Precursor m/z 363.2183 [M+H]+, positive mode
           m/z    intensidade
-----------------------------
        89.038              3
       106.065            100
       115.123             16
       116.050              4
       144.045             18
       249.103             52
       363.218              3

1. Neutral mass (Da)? 362.2107
2. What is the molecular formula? C22H26N4O
3. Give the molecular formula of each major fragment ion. 249.103 C16H13N2O+, 144.045 C9H6NO+, 116.050 C8H6N+, 115.123 C6H15N2+, 106.065 C7H8N+, 89.038 C7H5+
4. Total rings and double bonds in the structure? 12
5. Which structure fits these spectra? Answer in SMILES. CCN1CCN(Cc2ccc(NC(=O)c3cc4ccccc4[nH]3)cc2)CC1
6. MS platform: Bruker timsTOF Pro 2
7. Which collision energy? 20/40/60 eV combined
8. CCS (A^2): 204.9
